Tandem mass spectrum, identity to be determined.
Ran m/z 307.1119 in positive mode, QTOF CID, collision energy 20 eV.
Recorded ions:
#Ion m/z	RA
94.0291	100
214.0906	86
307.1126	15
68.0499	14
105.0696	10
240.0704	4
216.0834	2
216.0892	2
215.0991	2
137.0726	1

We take [M+H]+, so the intact neutral weighs 307.1119 - 1.0073 = 306.1046 Da.
formula_candidates=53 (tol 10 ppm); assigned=C15H18N2O3S; error=+2.6 ppm; rdbe=8
Subformula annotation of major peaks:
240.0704 C11H14NO3S+, loss of C4H5N
214.0906 C10H16NO2S+, loss of C5H3NO
105.0696 C8H9+, loss of C7H10N2O3S
94.0291 C5H4NO+, loss of C10H15NO2S
68.0499 C4H6N+, loss of C11H13NO3S
Fragment-to-structure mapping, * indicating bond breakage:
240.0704 *C(=O)NCCS(=O)(=O)CCc1ccccc1
214.0906 *NCCS(=O)(=O)CCc1ccccc1
105.0696 *CCc1ccccc1
94.0291 *C(=O)c1ccc[nH]1
Answer: C15H18N2O3S, c1(C(=O)NCCS(=O)(=O)CCc2ccccc2)ccc[nH]1
